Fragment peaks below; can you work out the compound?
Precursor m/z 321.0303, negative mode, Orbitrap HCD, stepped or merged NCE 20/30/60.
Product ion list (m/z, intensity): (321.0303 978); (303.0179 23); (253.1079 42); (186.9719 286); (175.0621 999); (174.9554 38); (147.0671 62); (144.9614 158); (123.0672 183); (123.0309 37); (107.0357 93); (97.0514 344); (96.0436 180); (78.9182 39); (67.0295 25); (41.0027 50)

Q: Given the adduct [M-H]-, what is the neutral mass? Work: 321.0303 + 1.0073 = 322.0376 Da.
53 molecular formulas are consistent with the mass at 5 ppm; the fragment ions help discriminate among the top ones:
C10H12F2N4O2S2 +1.9 ppm, 77%
C13H12ClN4O2P -3.3 ppm, 91%
C14H12Cl2N4O -3.9 ppm, 91%
Tie-break: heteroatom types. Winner C14H12Cl2N4O (-3.9 ppm, RDBE 10); runner-up C13H12ClN4O2P needs more element kinds.
Product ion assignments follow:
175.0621 C8H7N4O-, loss of C6H4Cl2
147.0671 C7H7N4-, loss of C7H4Cl2O
144.9614 C6H3Cl2-, loss of C8H8N4O
97.0514 C3H5N4-, loss of C11H6Cl2O
96.0436 C3H4N4-, loss of C11H7Cl2O
Bond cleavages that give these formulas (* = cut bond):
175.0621 *c1ccc(CNc2n[nH]c(C)n2)o1
144.9614 *c1cc(Cl)cc(Cl)c1
97.0514 *Nc1n[nH]c(C)n1
96.0436 *Nc1n[nH]c(C)n1
Structure: Cc1nc(NCc2ccc(-c3cc(Cl)cc(Cl)c3)o2)n[nH]1 (C14H12Cl2N4O).
